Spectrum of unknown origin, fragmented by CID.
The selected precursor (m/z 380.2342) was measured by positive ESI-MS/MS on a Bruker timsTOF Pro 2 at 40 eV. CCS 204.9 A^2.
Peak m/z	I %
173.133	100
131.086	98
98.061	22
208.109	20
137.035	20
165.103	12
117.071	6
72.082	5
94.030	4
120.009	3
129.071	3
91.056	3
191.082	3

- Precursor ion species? [M+H]+
- Which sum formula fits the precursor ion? C23H30N3O2+
- State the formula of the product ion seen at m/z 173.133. C13H17+
- Characteristic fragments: 91.056 = benzyl/tropylium
- Elemental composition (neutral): C23H29N3O2
- rdbe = 11
- Write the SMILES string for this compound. CC(C)c1ccc2c(c1)C(NC(=O)c1c[nH]c(C(=O)N3CCCC3)c1)CCC2
- Which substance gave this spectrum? N-[(1S)-7-(propan-2-yl)-1,2,3,4-tetrahydronaphthalen-1-yl]-5-(pyrrolidine-1-carbonyl)-1H-pyrrole-3-carboxamide
